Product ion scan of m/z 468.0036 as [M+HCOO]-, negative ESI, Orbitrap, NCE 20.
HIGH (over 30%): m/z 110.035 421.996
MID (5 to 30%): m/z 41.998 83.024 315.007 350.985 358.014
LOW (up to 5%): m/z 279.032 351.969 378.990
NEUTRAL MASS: 423.0057
FORMULA: C17H12Cl3N5O2
PRECURSOR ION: C18H13Cl3N5O4-
FRAGMENTS: 421.996 C17H11Cl3N5O2-; 351.969 C17H4Cl2N3O2-; 350.985 C17H5Cl2N4O-; 41.998 CNO-
RDBE: 13
GROUPS: amide, ketone, benzene ring, aryl chloride
NAME: Carboxyamidotriazole
SMILES: NC(=O)c1nnn(Cc2cc(Cl)c(C(=O)c3ccc(Cl)cc3)c(Cl)c2)c1N
